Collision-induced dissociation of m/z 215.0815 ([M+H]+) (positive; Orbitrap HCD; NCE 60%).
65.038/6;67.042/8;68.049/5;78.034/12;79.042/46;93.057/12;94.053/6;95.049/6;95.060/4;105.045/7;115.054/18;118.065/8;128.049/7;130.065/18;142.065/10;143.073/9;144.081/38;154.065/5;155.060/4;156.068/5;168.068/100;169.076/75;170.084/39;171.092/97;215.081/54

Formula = C12H10N2O2
Smiles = O=C(O)c1cccc(Nc2ccncc2)c1
